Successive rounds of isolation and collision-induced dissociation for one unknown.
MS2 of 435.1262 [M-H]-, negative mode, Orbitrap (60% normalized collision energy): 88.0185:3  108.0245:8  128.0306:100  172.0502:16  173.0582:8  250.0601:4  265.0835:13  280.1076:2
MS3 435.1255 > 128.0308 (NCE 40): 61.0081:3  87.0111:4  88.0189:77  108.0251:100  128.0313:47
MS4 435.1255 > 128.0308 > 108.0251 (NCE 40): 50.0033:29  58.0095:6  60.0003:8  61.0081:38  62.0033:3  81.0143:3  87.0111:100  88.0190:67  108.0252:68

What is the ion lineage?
C23H17F2N4O3- -(C17H13N3O3)-> C6H4F2N- -(FH)-> C6H3FN-
Molecular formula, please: C23H18F2N4O3
Give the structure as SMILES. COc1ccc(-n2c(C)nc3ccc(NC(=O)Nc4cc(F)ccc4F)cc3c2=O)cc1
Putative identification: 1-(2,5-Difluorophenyl)-3-(3-(4-methoxyphenyl)-2-methyl-4-oxo-3,4-dihydroquinazolin-6-yl)urea
